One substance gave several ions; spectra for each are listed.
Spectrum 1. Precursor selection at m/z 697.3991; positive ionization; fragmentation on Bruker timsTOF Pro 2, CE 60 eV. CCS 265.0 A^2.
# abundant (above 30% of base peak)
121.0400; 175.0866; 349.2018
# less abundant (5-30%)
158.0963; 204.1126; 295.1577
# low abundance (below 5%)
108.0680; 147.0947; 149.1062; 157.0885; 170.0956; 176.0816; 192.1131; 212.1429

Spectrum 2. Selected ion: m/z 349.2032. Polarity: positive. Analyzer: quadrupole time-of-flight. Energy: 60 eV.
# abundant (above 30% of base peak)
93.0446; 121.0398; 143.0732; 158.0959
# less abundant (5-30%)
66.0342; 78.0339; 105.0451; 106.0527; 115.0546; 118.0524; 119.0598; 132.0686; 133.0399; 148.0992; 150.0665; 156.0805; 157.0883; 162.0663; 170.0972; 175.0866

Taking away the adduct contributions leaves 348.1959 from 697.3991 as [2M+H]+, 348.1959 from 349.2032 as [M+H]+.
Formula: C21H24N4O
Fragments: from the [2M+H]+ precursor, 349.2018 C21H25N4O+; 204.1126 C11H14N3O+; 175.0866 C10H11N2O+; 158.0963 C11H12N+; 121.0400 C6H5N2O+
Smiles: Cc1ccc2[nH]cc(CCNC(=O)c3ccc(NCC4CC4)nc3)c2c1
